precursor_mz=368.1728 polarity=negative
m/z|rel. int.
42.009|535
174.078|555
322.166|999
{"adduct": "[M+HCOO]-", "neutral_mass": "323.1746", "candidate_formulas": "C18H21N5O (0.0 ppm), C14H26FNO6 (+0.6 ppm), C10H23ClFN9 (-0.9 ppm), C15H30FNOS2 (-2.1 ppm); 11 CHNOPSFCl formulas within 5 ppm", "formula": "C18H21N5O", "neutral_losses": "CH2O2 (formic acid from the adduct) to 322.166", "smiles": "Cc1ccc(-n2nnnc2NCC(O)c2cc(C)cc(C)c2)cc1", "instrument": "Orbitrap ID-X", "collision_energy": "NCE 20/30/60 merged"}
